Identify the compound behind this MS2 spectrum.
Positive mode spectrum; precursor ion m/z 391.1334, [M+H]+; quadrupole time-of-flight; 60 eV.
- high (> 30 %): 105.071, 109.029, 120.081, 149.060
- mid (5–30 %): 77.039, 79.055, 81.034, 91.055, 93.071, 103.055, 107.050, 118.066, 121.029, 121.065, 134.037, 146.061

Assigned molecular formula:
C19H22N2O5S
Which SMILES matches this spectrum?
CNS(=O)(=O)Cc1ccccc1CNC(=O)C1Oc2ccccc2OC1C
